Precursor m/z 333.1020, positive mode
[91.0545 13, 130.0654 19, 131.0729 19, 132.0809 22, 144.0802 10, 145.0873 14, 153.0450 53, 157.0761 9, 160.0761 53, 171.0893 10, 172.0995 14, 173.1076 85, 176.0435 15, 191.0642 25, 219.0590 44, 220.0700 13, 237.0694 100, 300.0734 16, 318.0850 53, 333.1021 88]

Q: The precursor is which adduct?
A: [M+H]+
Q: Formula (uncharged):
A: C15H16N4O3S
Q: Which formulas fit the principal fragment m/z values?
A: 237.0694 C11H13N2O2S+; 219.0590 C11H11N2OS+; 191.0642 C10H11N2S+; 173.1076 C11H13N2+; 172.0995 C11H12N2+; 157.0761 C10H9N2+; 153.0450 C10H5N2+; 91.0545 C7H7+
Q: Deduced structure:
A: Cc1nc(CS(=O)(=O)c2nccn2-c2ccc(C)c(C)c2)no1
Q: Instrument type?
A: Bruker timsTOF Pro 2
Q: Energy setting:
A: 20/40/60 eV combined
Q: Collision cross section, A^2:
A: 173.0
